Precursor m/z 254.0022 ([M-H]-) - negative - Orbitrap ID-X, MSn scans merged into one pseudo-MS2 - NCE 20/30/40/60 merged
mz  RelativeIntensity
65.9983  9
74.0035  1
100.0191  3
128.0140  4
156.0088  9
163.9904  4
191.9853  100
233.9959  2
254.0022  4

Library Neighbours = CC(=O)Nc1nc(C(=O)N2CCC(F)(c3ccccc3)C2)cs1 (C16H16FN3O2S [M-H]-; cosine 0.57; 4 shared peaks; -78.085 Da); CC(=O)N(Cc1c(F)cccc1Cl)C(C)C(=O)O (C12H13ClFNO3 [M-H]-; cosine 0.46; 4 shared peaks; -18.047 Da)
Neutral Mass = 255.0098
Formula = C11H7ClFNO3
Rdbe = 8
Smiles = n1oc(C)c(C(=O)O)c1-c1c(F)cccc1Cl
